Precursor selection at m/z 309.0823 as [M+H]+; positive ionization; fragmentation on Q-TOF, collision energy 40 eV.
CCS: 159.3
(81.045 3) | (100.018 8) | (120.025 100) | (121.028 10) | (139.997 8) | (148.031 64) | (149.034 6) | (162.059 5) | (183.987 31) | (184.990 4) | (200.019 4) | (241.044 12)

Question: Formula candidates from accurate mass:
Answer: C7H12F4N4O5 (+2.1 ppm), C13H13FN4O2S (+2.3 ppm), C18H10F2N2O (-3.6 ppm), C10H17ClF4N2S (+4.3 ppm), C8H14ClFN8S (+5.0 ppm); 65 CHNOPSFCl formulas within 10 ppm
Question: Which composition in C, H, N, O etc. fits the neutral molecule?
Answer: C13H13FN4O2S
Question: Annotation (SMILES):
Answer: CN(CCn1cccn1)S(=O)(=O)c1cccc(F)c1C#N
